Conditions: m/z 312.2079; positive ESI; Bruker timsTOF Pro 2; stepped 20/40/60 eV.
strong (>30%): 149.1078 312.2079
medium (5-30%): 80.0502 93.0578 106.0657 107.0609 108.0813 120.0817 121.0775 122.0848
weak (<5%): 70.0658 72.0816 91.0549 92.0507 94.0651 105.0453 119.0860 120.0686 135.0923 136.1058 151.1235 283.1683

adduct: [M+H]+
neutral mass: 311.1998
fragments: 149.1078 C9H13N2+, 121.0775 C7H9N2+, 108.0813 C7H10N+, 107.0609 C6H7N2+, 80.0502 C5H6N+
formula: C19H25N3O
rdbe: 9
groups: urea, benzene ring, pyridine
smiles: CCC(c1ccncc1)N(C)C(=O)NCCc1cccc(C)c1
